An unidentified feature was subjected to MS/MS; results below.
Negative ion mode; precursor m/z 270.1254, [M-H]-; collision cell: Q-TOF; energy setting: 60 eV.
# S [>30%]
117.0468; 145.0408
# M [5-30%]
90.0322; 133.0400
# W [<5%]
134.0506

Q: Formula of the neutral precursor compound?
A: C15H17N3O2
Q: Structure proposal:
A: O=C(NCc1ccc2[nH]c(=O)[nH]c2c1)C1CC=CCC1
Q: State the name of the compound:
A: N-[(2-oxo-2,3-dihydro-1H-1,3-benzodiazol-5-yl)methyl]cyclohex-3-ene-1-carboxamide
